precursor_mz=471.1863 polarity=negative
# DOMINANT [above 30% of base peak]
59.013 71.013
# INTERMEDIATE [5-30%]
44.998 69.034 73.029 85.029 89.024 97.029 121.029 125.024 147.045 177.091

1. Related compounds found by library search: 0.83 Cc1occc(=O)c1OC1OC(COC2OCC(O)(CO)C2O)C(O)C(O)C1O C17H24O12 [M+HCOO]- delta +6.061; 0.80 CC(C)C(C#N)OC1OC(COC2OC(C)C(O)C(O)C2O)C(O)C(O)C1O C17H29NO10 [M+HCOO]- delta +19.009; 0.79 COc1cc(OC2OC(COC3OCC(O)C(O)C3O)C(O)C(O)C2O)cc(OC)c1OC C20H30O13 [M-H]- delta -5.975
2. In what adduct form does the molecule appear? [M-H]-
3. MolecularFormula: C22H32O11
4. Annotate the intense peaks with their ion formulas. 121.029 C7H5O2-, 89.024 C3H5O3-, 71.013 C3H3O2-, 59.013 C2H3O2-, 44.998 CHO2-
5. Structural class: Organic oxygen compounds > Organooxygen compounds > Carbohydrates and carbohydrate conjugates
6. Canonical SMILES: CC(C)=CCc1cc(OC2OC(COC3OCC(O)(CO)C3O)C(O)C(O)C2O)ccc1O
7. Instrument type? Orbitrap ID-X
8. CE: NCE 60
